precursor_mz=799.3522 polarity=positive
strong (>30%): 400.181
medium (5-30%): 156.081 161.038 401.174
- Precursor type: [2M+H]+
- Monoisotopic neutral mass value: 399.1729
- Molecular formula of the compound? C20H25N5O2S
- Rings/DBs: 11
- Suggested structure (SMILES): Cc1ccc2cc(CN3CCN(S(=O)(=O)c4cn(C)c(C)n4)CC3)ccc2n1
- Instrument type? Bruker timsTOF Pro 2
- Which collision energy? 40 eV
- CCS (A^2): 275.5
